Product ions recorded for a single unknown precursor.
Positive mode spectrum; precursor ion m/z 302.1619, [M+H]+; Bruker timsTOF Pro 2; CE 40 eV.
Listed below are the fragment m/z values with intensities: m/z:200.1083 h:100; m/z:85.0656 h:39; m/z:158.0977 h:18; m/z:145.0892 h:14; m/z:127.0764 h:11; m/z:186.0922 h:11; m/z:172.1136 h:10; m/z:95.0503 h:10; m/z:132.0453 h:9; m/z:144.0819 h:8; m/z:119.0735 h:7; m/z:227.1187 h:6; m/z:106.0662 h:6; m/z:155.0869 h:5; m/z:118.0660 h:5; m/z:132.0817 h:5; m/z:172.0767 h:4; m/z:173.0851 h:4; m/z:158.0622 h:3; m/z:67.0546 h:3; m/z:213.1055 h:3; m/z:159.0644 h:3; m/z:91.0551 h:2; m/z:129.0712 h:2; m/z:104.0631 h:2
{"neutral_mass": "301.1539", "precursor_ion": "C15H20N5O2+", "fragments": "200.1083 C13H14NO+; 158.0977 C11H12N+; 85.0656 C5H9O+", "formula": "C15H19N5O2", "rdbe": "9", "groups": "amide; methoxy; benzene ring", "smiles": "COCCC1(C(=O)Nc2ccc(Cc3nnn[nH]3)cc2)CC1"}
